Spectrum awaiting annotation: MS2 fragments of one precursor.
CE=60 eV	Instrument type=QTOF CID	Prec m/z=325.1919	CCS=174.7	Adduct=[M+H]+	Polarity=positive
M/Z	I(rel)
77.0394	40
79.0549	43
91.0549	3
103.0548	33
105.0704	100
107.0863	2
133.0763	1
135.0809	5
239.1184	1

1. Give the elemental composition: C20H24N2O2
2. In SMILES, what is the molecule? COc1ccc(C)cc1CN1CCCN(C(C)=O)c2ccccc21
